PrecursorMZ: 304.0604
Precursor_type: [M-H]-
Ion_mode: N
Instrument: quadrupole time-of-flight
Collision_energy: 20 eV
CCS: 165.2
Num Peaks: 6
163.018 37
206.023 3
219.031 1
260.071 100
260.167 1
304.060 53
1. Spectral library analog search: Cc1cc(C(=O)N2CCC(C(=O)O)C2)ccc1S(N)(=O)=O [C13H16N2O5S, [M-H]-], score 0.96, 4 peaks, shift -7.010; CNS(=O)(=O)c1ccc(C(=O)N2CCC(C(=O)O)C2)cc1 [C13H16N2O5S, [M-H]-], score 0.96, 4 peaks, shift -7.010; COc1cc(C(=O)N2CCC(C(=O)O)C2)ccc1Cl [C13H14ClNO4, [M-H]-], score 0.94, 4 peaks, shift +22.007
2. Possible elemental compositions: C13H11F4NO3 (+0.6 ppm), C13H12ClN5O2 (-0.9 ppm), C8H20NO7PS (-7.0 ppm), C6H14F3N7S2 (-9.0 ppm); 57 CHNOPSFCl formulas within 10 ppm
3. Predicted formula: C13H11F4NO3
4. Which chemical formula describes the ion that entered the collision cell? C13H10F4NO3-
5. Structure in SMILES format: OC(=O)C1CCN(C(=O)c2cc(F)cc(C(F)(F)F)c2)C1
6. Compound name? 1-[3-fluoro-5-(trifluoromethyl)benzoyl]pyrrolidine-3-carboxylic acid
